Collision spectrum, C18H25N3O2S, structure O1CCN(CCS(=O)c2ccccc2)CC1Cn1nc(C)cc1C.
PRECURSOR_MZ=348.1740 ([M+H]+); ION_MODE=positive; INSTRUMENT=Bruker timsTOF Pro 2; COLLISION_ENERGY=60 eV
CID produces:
big peaks, over 30%:
97.0762 [C5H9N2+]	109.0763 [C6H9N2+]	123.0921 [C7H11N2+]	135.0921 [C8H11N2+]	151.0871 [C8H11N2O+]	153.1026 [C8H13N2O+]
mid-size peaks, 5 to 30%:
68.0498 [C4H6N+]	80.0496 [C5H6N+]	82.0653 [C5H8N+]	94.0653 [C6H8N+]	100.0757 [C5H10NO+]	112.0758 [C6H10NO+]
